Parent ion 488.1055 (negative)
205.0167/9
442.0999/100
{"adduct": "[M+HCOO]-", "candidate_formulas": "C14H24Cl2FN7O2S (-0.1 ppm), C22H22ClN3O3S (+0.6 ppm), C12H22F5N5O3S2 (-2.5 ppm), C16H23ClN7O2PS (+2.9 ppm), C12H14F5N9O4 (-3.6 ppm); 137 CHNOPSFCl formulas within 5 ppm", "formula": "C22H22ClN3O3S", "fragments": "442.0999 C22H21ClN3O3S-, 205.0167 C10H6ClN2O-", "groups": "sulfonamide, benzene ring, aryl chloride", "smiles": "O=c1ccc(-c2ccc(Cl)cc2)nn1CCNS(=O)(=O)c1ccc2c(c1)CCCC2", "instrument": "Orbitrap ID-X", "collision_energy": "NCE 15"}
